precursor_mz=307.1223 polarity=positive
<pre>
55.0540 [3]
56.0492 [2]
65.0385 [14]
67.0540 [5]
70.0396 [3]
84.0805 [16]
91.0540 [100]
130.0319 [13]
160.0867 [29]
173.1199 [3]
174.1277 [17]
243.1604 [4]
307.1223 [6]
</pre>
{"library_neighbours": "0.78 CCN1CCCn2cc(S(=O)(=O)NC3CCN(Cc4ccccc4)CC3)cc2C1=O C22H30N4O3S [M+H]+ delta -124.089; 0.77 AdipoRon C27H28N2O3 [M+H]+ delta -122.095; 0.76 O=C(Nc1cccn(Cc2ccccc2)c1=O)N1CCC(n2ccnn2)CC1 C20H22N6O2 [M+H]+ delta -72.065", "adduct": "[M+H]+", "formula": "C14H18N4O2S", "precursor_ion": "C14H19N4O2S+", "fragments": "130.0319 C5H8NOS+, 91.0540 C7H7+, 84.0805 C5H10N+, 70.0396 C2H4N3+, 67.0540 C5H7+, 65.0385 C5H5+", "groups": "sulfonamide; benzene ring; piperidine", "name": "1-(benzylsulfonyl)-4-(1H-1,2,3-triazol-1-yl)piperidine", "smiles": "O=S(=O)(Cc1ccccc1)N1CCC(n2ccnn2)CC1", "instrument": "Orbitrap ID-X, MSn scans merged into one pseudo-MS2", "collision_energy": "merged NCE 20/30/40/60"}
